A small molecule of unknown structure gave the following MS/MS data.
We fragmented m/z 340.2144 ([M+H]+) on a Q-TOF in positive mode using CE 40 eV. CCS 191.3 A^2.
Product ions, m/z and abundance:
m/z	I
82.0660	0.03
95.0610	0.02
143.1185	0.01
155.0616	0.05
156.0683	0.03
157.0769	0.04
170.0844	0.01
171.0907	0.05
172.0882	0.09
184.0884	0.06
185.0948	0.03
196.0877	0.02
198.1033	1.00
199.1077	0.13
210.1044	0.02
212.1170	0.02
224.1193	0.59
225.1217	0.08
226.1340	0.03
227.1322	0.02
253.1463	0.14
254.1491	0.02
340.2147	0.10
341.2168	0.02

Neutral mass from [M+H]+: 340.2144 - 1.0073 = 339.2071 Da.
Candidates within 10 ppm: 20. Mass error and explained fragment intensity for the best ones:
C19H25N5O +3.6 ppm, 90%
C11H29N7O3S +5.5 ppm, 79%
C13H30FN5O2S -9.7 ppm, 34%
C19H25N5O accounts for the largest share of fragment intensity and is selected (+3.6 ppm, RDBE 10).
Formulas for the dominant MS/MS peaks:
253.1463 C15H17N4+, loss of C4H9NO
224.1193 C14H14N3+, loss of C5H12N2O
198.1033 C12H12N3+, loss of C7H14N2O
184.0884 C11H10N3+, loss of C8H16N2O
172.0882 C10H10N3+, loss of C9H16N2O
157.0769 C10H9N2+, loss of C9H17N3O
155.0616 C10H7N2+, loss of C9H19N3O
Fragment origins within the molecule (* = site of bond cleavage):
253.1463 *CN1CCN(c2ccnc(-c3ccccc3)n2)CC1
224.1193 *CCN(CC*)c1ccnc(-c2ccccc2)n1
172.0882 *N(*)c1ccnc(-c2ccccc2)n1
157.0769 *c1ccnc(-c2ccccc2)n1
Our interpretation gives 2-[4-(2-phenylpyrimidin-4-yl)piperazin-1-yl]-N-propylacetamide (C19H25N5O): CCCNC(=O)CN1CCN(c2ccnc(-c3ccccc3)n2)CC1
